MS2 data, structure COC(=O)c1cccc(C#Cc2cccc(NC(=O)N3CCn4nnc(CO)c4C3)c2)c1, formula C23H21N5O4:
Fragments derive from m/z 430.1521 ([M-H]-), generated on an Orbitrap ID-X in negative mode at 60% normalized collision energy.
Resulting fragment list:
mid-size peaks [5-30%] at m/z 40.019	41.998	68.025	80.037	94.041	95.061	98.036	123.067	135.067	153.078.
big peaks [30-100%] at m/z 52.019	250.087.
